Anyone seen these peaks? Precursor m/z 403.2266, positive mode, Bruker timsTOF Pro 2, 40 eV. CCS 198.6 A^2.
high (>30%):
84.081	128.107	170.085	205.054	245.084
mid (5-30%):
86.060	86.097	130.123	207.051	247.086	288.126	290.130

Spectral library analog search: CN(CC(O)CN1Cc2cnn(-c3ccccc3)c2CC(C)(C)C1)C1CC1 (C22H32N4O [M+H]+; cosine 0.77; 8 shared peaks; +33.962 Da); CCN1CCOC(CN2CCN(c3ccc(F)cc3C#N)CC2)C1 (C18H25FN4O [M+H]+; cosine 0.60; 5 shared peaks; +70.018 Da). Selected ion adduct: [M+H]+. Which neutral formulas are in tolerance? C22H31ClN4O (+1.7 ppm), C17H37ClFN2O3P (-5.3 ppm), C24H34O3S (-8.8 ppm), C15H36FN4O3PS (-9.1 ppm); 79 CHNOPSFCl formulas within 10 ppm. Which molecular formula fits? C22H31ClN4O. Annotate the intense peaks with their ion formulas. 245.084 C14H14ClN2+, 128.107 C7H14NO+, 84.081 C5H10N+. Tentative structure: CN(CC(O)CN1Cc2cnn(-c3ccccc3Cl)c2CC(C)(C)C1)C1CC1.
